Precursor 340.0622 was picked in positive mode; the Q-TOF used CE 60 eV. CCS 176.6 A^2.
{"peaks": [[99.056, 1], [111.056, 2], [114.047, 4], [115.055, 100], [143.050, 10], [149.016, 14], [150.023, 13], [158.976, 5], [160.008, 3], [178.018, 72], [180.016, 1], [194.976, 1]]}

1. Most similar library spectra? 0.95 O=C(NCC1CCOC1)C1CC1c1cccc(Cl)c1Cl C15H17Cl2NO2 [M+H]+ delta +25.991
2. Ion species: [M+H]+
3. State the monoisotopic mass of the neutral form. 339.0541
4. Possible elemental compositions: C7H14F4N5O2PS (+2.1 ppm), C15H15Cl2N3O2 (+2.3 ppm), C10H14F5NO4S (-4.3 ppm), C13H19ClFNO2S2 (+5.7 ppm), C10H13Cl2F2N7 (-8.4 ppm); 104 CHNOPSFCl formulas within 10 ppm
5. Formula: C15H15Cl2N3O2
6. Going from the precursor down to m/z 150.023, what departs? C6H9ClN3O2
7. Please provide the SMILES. Cc1noc(CCNC(=O)C2CC2c2cccc(Cl)c2Cl)n1
